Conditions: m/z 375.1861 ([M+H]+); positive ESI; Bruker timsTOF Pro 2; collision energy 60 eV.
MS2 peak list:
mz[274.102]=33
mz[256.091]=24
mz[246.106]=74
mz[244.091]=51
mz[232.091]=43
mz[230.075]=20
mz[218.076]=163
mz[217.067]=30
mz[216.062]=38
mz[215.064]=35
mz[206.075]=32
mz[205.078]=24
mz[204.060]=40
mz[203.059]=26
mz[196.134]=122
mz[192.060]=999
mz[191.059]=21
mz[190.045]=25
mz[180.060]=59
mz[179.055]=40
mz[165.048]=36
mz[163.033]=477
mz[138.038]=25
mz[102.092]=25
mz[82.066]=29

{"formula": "C19H26N4O2S", "groups": "amide, piperidine, morpholine, thiophene, pyrimidine", "smiles": "Cc1sc2ncnc(N3CCC(C(=O)N4CCOC(C)C4)CC3)c2c1C"}
